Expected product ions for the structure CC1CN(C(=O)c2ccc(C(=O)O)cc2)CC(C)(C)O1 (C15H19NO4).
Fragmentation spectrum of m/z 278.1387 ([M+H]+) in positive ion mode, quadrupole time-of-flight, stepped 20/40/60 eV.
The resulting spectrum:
93.034 3 C6H5O+
112.113 15 C7H14N+
121.029 26 C7H5O2+
149.025 100 C8H5O3+
207.066 10 C11H11O4+
260.129 13 C15H18NO3+
278.139 51 C15H20NO4+
Collision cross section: 167.2
